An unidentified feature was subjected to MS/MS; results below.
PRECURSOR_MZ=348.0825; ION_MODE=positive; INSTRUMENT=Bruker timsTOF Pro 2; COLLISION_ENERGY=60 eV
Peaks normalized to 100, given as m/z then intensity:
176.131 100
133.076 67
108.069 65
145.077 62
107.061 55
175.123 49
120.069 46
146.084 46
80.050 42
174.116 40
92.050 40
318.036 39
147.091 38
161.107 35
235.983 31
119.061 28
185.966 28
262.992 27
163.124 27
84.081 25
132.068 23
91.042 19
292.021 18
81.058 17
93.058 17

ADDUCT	[M+H]+
NEUTRAL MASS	347.0746
PRECURSOR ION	C15H19BrN5+
FRAGMENTS	176.131 C11H16N2+; 145.077 C9H9N2+; 133.076 C8H9N2+; 108.069 C6H8N2+; 107.061 C6H7N2+
FORMULA	C15H18BrN5
RDBE	9
GROUPS	aniline nitrogen; pyridine; piperidine; pyrimidine; aryl bromide
SMILES	Brc1cnc(NCc2ccnc(N3CCCCC3)c2)nc1
